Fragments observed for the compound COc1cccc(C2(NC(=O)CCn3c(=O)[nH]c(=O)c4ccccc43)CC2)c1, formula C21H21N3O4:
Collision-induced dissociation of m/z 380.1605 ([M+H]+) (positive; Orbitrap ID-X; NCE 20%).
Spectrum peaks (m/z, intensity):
LOW (0-5%) at m/z 55.0179 163.0502.
MID (5-30%) at m/z 175.0503.
HIGH (30-100%) at m/z 164.1070 217.0608.
